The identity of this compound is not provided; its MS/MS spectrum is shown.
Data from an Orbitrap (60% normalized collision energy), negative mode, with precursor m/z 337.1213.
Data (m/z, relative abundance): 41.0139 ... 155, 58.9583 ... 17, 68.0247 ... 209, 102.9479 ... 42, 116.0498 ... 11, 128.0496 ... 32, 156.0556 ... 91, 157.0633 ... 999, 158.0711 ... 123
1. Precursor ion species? [M-H]-
2. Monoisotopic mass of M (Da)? 338.1298
3. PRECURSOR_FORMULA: C19H18ClN4-
4. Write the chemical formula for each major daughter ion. 158.0711 C9H8N3-; 157.0633 C9H7N3-; 156.0556 C9H6N3-; 128.0496 C9H6N-; 68.0247 C2H2N3-
5. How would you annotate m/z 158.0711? C9H8N3-
6. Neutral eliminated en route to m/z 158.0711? C10H10ClN
7. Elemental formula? C19H19ClN4
8. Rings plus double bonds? 12
9. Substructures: secondary amine, benzene ring, aryl chloride
10. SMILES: C1CC1(CNC(c1ccccc1)c1ncn[nH]1)c1cccc(Cl)c1
